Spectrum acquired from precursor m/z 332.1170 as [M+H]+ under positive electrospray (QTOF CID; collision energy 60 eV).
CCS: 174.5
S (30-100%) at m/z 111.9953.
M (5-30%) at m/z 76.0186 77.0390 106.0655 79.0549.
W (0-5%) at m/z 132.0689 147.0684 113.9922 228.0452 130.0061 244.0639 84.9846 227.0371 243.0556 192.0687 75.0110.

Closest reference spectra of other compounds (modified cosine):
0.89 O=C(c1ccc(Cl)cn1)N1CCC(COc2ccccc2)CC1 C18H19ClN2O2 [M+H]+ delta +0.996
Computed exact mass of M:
331.1088
Neutral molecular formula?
C17H18ClN3O2
Name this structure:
N-(3-butanamido-2-methylphenyl)-5-chloropyridine-2-carboxamide
Identify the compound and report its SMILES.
CCCC(=O)Nc1cccc(NC(=O)c2ccc(Cl)cn2)c1C
